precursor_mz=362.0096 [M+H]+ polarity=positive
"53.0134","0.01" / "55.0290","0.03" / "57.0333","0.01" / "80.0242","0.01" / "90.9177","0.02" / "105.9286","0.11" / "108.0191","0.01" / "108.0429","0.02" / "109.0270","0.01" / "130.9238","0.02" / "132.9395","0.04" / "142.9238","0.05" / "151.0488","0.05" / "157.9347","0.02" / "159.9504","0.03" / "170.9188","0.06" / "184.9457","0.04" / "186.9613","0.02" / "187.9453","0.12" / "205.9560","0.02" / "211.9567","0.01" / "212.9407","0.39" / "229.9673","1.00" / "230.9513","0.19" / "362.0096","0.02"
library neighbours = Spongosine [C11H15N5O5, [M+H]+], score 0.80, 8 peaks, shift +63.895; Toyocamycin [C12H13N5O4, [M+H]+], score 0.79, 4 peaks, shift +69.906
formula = C10H12BrN5O5
fragments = 229.9673 C5H5BrN5O+, 212.9407 C5H2BrN4O+, 184.9457 C4H2BrN4+, 151.0488 C5H5N5O+
neutral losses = C5H8O4 (an anhydropentose) to 229.9673
groups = alcohol, imidazole, pyrimidine, aryl bromide
smiles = c1(Br)nc2c(=O)nc(N)[nH]c2n1C1OC(CO)C(O)C1O
name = 8-Bromoguanosine
instrument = Orbitrap ID-X, MSn scans merged into one pseudo-MS2
collision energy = stepped or merged NCE 20/30/40/60
